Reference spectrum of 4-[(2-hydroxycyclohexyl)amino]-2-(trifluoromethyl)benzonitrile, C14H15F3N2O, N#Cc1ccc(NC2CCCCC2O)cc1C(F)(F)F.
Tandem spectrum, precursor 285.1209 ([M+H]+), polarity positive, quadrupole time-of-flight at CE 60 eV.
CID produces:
77.0389 | 0.17 [C6H5+]; 79.0542 | 0.44 [C6H7+]; 81.0699 | 0.34 [C6H9+]; 103.0411 | 0.13 [C7H5N+]; 118.0524 | 0.31 [C7H6N2+]; 120.0249 | 0.19; 125.0195 | 0.13 [C7H3F2+]; 129.0453 | 0.38 [C8H5N2+]; 130.0525 | 0.30 [C8H6N2+]; 140.0307 | 0.22 [C7H4F2N+]; 150.0162 | 0.28; 152.0311 | 0.79 [C8H4F2N+]; 155.0608 | 0.32 [C10H7N2+]; 167.0418 | 1.00 [C8H5F2N2+]; 170.0217 | 0.98 [C8H3F3N+]; 199.0488 | 0.87 [C9H6F3N2+]
CCS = 166.9
